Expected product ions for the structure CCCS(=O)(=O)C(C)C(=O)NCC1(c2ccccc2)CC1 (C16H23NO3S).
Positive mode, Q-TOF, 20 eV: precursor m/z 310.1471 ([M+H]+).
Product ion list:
310.1474 (174, C16H24NO3S+), 203.1302 (83, C13H17NO+), 192.0684 (24, C7H14NO3S+), 180.0695 (870, C6H14NO3S+), 163.0430 (168, C6H11O3S+), 148.1126 (371, C10H14N+), 131.0859 (999, C10H11+), 91.0541 (48, C7H7+)
Collision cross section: 171.1
